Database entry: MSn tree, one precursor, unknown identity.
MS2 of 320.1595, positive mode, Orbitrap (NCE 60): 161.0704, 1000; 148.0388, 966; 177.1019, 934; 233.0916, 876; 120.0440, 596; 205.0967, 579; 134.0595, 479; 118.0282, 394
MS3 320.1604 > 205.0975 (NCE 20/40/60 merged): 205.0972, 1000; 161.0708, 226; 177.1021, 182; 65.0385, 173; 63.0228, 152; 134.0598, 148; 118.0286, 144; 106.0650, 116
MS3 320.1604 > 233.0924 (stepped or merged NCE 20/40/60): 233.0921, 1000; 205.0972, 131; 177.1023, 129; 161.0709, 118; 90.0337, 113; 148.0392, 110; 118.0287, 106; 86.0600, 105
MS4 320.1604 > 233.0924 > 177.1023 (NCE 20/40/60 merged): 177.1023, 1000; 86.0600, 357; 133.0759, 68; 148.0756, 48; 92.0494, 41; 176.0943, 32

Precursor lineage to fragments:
C16H22N3O4+ -(C5H9NO2)-> C11H13N2O2+
C16H22N3O4+ -(C4H9NO)-> C12H13N2O3+ -(C2O2)-> C10H13N2O+
Adduct: [M+H]+
Formula: C16H21N3O4
Class: Benzenoids > Benzene and substituted derivatives > Benzoic acids and derivatives
Smiles: Nc1cc(C(=O)N2CCOCC2)cc(C(=O)N2CCOCC2)c1
